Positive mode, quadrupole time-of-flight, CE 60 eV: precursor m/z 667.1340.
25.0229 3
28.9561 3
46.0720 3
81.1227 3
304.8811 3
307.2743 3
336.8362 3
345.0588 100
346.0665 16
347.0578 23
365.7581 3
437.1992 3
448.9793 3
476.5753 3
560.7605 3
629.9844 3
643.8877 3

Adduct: [2M+Na]+
Neutral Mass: 322.0720
Formula: C15H15ClN2O4
Precursor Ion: C30H30Cl2N4NaO8+
